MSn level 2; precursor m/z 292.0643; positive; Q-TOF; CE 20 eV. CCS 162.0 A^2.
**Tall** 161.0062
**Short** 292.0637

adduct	[M+H]+
formula	C14H13NO4S
fragments	161.0062 C9H5OS+
smiles	O=C(O)C1COCCN1C(=O)c1csc2ccccc12
name	4-(1-benzothiophene-3-carbonyl)morpholine-3-carboxylic acid
